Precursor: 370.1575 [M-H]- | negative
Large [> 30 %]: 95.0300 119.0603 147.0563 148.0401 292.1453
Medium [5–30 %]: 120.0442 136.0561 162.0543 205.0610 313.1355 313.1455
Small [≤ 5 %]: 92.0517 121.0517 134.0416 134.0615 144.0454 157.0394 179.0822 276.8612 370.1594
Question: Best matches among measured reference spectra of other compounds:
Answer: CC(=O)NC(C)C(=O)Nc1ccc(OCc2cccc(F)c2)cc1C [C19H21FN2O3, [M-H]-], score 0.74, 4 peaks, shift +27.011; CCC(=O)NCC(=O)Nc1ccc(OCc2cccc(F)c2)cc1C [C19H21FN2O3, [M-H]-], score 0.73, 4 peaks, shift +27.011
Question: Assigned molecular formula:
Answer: C20H22FN3O3
Question: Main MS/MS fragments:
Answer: 313.1355 C18H18FN2O2-, 292.1453 C18H18N3O-, 205.0610 C10H9N2O3-, 148.0401 C8H6NO2-, 147.0563 C8H7N2O-, 136.0561 C8H7FN-, 119.0603 C7H7N2-, 95.0300 C6H4F-
Question: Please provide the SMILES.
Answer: NC(=O)COc1cccc(CNC(=O)N2CCCC2c2cccc(F)c2)c1
Question: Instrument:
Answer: Bruker timsTOF Pro 2
Question: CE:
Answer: 40 eV
Question: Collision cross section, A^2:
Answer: 186.0
